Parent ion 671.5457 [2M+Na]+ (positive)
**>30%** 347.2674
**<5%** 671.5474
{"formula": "C19H36N2O2", "precursor_ion": "C38H72N4NaO4+", "instrument": "Bruker timsTOF Pro 2", "collision_energy": "20/40/60 eV combined", "ccs": "274.9"}
